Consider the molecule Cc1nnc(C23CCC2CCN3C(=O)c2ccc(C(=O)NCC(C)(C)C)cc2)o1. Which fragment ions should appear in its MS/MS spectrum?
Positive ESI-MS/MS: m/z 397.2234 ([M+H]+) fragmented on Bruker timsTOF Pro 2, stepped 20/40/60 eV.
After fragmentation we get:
103.019 40
104.026 57
105.034 27
105.058 54
133.053 20
134.061 52
162.104 27
218.119 999
310.120 71
355.214 50
397.224 453
Collision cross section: 202.4
